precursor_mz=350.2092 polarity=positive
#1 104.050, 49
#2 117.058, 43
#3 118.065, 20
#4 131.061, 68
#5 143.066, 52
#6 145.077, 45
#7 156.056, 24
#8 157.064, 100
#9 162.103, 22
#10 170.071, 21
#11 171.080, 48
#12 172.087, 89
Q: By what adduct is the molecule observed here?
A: [M+H]+
Q: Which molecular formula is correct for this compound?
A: C19H23N7
Q: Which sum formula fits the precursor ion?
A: C19H24N7+
Q: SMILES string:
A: c1(CNCC2CCCN2c2cccnn2)cn(C)nc1-c1ccncc1
Q: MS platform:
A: Bruker timsTOF Pro 2
Q: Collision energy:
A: 60 eV
Q: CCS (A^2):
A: 260.3
